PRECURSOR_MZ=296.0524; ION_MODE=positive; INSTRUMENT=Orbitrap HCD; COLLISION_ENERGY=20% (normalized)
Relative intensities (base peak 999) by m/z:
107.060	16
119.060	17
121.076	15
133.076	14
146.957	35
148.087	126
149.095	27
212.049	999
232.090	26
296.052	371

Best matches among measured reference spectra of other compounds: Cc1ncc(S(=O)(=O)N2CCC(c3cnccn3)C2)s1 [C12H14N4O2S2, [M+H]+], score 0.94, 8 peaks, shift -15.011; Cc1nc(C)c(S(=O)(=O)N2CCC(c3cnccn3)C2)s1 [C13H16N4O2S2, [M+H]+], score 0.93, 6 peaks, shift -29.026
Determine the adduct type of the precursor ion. [M+H]+
Formula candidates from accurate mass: C10H7F2N7S (-0.2 ppm), C12H13N3O2S2 (+0.7 ppm), C9H17ClF3NS2 (+2.8 ppm); 30 CHNOPSFCl formulas within 5 ppm
Elemental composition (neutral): C12H13N3O2S2
Interpreted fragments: 212.049 C8H10N3O2S+; 148.087 C8H10N3+; 146.957 C4H3O2S2+
Report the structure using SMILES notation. c1ccc(S(=O)(=O)N2CCC(c3cnccn3)C2)s1
